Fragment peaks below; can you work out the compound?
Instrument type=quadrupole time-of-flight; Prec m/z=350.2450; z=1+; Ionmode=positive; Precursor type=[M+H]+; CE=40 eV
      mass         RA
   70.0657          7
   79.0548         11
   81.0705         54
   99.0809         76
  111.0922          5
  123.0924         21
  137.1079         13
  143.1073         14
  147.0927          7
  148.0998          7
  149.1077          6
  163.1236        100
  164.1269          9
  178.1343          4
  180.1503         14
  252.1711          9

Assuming [M+H]+, subtracting the adduct gives 350.2450 - 1.0073 = 349.2377 Da for the neutral.
Mass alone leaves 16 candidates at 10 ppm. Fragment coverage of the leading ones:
C12H31N9OS +1.4 ppm, 61%
C19H31N3O3 +3.4 ppm, 98%
C17H28FN7 -3.7 ppm, 70%
C13H32N7O2P +6.3 ppm, 67%
C12H28FN9O2 +7.8 ppm, 67%
Second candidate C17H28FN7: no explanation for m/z 143.1073. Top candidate C19H31N3O3: C8H15O2+.
best_formula=C19H31N3O3 ppm_error=+3.4 rdbe=6
Candidate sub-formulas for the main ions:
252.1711 C13H22N3O2+, loss of C6H10O
180.1503 C10H18N3+, loss of C9H14O3
163.1236 C10H15N2+, loss of C9H17NO3
143.1073 C8H15O2+, loss of C11H17N3O
137.1079 C8H13N2+, loss of C11H19NO3
123.0924 C7H11N2+, loss of C12H21NO3
99.0809 C6H11O+, loss of C13H21N3O2
81.0705 C6H9+, loss of C13H23N3O3
79.0548 C6H7+, loss of C13H25N3O3
Identified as 2-[(oxan-2-yl)methoxy]-1-[2-(1,3,5-trimethyl-1H-pyrazol-4-yl)pyrrolidin-1-yl]propan-1-one (C19H31N3O3); SMILES: Cc1nn(C)c(C)c1C1CCCN1C(=O)C(C)OCC1CCCCO1
